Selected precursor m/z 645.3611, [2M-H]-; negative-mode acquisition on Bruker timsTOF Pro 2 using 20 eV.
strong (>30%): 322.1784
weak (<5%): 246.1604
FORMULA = C16H25N3O4
RDBE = 6
SMILES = COC1CC(CC(=O)O)N(C(=O)c2cnn(CC(C)C)c2C)C1
